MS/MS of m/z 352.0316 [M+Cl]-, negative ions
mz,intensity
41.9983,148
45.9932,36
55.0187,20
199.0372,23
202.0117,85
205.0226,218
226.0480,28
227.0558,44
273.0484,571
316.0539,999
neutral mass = 317.0623
formula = C12H10F3N3O4
neutral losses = ClH (hydrogen chloride) to 316.0539
rdbe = 8
class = Organoheterocyclic compounds > Azolidines > Imidazolidines
name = nilutamide
smiles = CC1(C)NC(=O)N(c2ccc([N+](=O)[O-])c(C(F)(F)F)c2)C1=O
instrument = Orbitrap ID-X, MSn scans merged into one pseudo-MS2
collision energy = merged NCE 15/20/40/60
